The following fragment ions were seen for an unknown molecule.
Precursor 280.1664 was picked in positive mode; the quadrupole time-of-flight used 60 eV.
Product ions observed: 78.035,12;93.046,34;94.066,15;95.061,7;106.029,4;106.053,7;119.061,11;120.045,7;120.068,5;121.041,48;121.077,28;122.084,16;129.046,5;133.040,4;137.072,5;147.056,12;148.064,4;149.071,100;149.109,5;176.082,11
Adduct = [M+H]+
Neutral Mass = 279.1583
Precursor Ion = C14H22N3O3+
Fragments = 149.071 C8H9N2O+, 121.041 C6H5N2O+, 93.046 C5H5N2+
Formula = C14H21N3O3
Rdbe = 6
Groups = ester, amide, methoxy, aniline nitrogen, pyridine
Smiles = CCN(CC)c1ccc(C(=O)NC(C)C(=O)OC)cn1
